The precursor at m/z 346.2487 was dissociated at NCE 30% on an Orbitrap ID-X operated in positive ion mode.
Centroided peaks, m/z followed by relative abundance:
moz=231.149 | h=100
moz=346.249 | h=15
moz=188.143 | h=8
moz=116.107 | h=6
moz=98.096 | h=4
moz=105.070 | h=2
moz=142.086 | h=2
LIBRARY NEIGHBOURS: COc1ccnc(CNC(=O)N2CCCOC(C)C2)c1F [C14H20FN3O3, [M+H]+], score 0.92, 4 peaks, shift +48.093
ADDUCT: [M+H]+
NEUTRAL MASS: 345.2416
FORMULA: C20H31N3O2
FRAGMENTS: 231.149 C14H19N2O+; 188.143 C13H18N+; 116.107 C6H14NO+; 98.096 C6H12N+
RDBE: 7
SMILES: O=C(NC1CCN(CCc2ccccc2)CC1)N1CCCC(C)(O)C1
